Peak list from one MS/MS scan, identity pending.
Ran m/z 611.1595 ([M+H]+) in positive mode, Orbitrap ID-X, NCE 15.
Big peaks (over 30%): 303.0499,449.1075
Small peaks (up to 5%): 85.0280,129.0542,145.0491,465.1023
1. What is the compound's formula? C27H30O16
2. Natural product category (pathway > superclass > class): Shikimates and Phenylpropanoids > Flavonoids
3. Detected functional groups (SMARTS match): phenol; alcohol; glycoside; benzene ring
4. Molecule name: Sinocrassoside C1
5. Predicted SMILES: CC1OC(Oc2cc(O)c3c(=O)c(OC4OC(CO)C(O)C(O)C4O)c(-c4ccc(O)cc4)oc3c2O)C(O)C(O)C1O
6. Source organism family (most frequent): Crassulaceae
